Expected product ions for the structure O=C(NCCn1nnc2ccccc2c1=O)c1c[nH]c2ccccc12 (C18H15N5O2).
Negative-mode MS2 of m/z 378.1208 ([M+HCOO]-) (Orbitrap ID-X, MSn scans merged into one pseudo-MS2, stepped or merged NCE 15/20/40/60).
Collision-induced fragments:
# dominant (30-100%)
90.0348; 146.0359 [C7H4N3O-]; 185.0718 [C11H9N2O-]; 332.1149 [C18H14N5O2-]
# intermediate (5-30%)
41.9983 [CNO-]; 118.0298; 141.0458 [C9H5N2-]; 155.0613 [C10H7N2-]
# minor (0-5%)
65.0144; 116.0505 [C8H6N-]
